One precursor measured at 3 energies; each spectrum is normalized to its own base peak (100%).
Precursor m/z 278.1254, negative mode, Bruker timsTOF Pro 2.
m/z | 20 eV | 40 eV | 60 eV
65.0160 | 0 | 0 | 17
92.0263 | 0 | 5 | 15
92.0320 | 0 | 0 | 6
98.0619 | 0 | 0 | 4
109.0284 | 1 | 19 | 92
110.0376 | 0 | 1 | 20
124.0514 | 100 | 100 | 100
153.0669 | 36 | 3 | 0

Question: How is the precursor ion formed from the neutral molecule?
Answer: [M-H]-
Question: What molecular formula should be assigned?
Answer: C12H17N5O3
Question: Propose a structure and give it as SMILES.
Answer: COc1nccc(NC(=O)NC2CCCCNC2=O)n1
